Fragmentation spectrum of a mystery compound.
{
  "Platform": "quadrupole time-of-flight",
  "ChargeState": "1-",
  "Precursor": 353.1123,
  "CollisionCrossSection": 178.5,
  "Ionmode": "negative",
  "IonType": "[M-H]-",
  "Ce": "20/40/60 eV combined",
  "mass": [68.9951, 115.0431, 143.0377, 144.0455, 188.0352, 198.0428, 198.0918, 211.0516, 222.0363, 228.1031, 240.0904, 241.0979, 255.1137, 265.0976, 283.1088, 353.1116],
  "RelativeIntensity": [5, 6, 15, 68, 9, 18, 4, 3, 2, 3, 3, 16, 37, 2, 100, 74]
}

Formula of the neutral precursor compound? C17H17F3N2O3
What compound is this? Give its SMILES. CC1(C)CN(C(=O)c2cc3ccccc3c(=O)[nH]2)CC(C(F)(F)F)O1
